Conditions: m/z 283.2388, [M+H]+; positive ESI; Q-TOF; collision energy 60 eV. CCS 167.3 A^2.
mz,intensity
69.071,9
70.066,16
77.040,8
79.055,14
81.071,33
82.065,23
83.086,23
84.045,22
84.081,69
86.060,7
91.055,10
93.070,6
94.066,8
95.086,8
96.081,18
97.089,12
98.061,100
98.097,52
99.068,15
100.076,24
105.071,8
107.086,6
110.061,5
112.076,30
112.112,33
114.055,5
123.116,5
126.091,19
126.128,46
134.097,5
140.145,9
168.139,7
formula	C16H30N2O2
smiles	COC1CCN(C(=O)N2CCCC2CC(C)(C)C)CC1
